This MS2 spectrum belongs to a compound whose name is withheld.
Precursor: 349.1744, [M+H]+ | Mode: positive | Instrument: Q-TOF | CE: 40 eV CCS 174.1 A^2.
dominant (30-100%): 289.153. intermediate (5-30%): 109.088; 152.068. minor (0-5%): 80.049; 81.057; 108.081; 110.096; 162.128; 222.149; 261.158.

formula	C16H23F3N2O3
smiles	COC(=O)C1C2CCCC2CN1C1CCCN(CC(F)(F)F)C1=O
